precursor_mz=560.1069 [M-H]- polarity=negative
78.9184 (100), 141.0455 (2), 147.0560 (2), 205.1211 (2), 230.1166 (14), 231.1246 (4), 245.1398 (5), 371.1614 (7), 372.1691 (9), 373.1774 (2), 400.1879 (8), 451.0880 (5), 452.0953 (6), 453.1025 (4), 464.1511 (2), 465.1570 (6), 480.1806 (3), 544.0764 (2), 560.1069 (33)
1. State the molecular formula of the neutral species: C23H28BrN7O3S
2. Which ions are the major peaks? 465.1570 C22H23N7O3S-, 453.1025 C21H22BrN6O-, 451.0880 C21H20BrN6O-, 78.9184 Br-
3. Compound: ALK inhibitor 1
4. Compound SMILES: c1(Br)cnc(Nc2ccc(N3CCN(C)CC3)cc2OC)nc1Nc1ccccc1S(=O)(=O)NC
5. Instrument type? Orbitrap ID-X
6. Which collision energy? NCE 20/45/60 merged
